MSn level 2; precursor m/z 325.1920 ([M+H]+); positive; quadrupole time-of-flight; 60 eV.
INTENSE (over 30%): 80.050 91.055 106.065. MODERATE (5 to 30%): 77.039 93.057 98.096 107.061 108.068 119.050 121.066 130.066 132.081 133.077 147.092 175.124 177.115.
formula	C20H24N2O2
rdbe	10
smiles	COc1ccccc1CC(=O)N1CCCCCC1c1ccncc1
